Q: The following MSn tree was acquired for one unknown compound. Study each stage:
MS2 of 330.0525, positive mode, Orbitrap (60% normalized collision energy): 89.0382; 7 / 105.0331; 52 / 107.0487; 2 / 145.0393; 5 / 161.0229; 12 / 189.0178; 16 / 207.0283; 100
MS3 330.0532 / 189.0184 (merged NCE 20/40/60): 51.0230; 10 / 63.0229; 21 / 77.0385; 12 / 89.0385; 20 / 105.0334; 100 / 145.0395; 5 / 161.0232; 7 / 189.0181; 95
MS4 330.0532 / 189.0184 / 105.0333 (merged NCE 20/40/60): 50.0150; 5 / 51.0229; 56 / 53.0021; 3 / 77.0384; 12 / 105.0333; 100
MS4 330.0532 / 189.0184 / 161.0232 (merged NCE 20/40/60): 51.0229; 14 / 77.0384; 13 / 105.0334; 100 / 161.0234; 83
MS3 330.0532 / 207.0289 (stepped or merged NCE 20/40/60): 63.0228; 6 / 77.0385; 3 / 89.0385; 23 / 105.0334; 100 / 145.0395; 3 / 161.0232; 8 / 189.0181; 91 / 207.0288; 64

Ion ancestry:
C17H13ClNO4+, minus C7H8ClN gives C10H5O4+, minus CO gives C9H5O3+
1. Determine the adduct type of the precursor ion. [M+H]+
2. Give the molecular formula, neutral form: C17H12ClNO4
3. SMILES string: Cc1ccc(Cl)cc1NC(=O)c1cc2ccc(O)cc2oc1=O
